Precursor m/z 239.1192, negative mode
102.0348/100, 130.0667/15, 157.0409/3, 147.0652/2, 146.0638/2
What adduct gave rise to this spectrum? [M-H]-. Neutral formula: C15H16N2O. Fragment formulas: 130.0667 C9H8N-, 102.0348 C7H4N-. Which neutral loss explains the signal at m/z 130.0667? C6H7NO. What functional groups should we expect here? amide; nitrile; benzene ring. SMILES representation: N#Cc1cccc(CNC(=O)CC2C=CCC2)c1. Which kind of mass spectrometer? Bruker timsTOF Pro 2. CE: 40 eV. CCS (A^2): 161.2.
